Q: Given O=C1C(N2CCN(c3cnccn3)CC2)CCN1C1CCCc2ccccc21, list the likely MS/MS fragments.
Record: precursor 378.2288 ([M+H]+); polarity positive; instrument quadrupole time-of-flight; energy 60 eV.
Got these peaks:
Intense (>30%): 131.0861 [C10H11+]	91.0546 [C7H7+] | Moderate (5-30%): 122.0721 [C6H8N3+]	148.0877 [C8H10N3+]	116.0627 [C9H8+]	129.0706 [C10H9+]	115.0549 [C9H7+]	191.1295 [C10H15N4+] | Faint (<5%): 162.0906 [C10H12NO+]
